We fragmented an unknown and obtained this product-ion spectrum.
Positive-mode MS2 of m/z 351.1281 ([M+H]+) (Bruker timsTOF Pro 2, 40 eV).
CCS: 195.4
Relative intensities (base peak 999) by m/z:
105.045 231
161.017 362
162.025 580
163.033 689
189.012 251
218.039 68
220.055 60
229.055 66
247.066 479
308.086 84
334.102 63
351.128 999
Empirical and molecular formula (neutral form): C19H18N4OS
Putative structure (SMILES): NC1CN(C(=O)c2cnc(-c3ccncc3)s2)CC1c1ccccc1
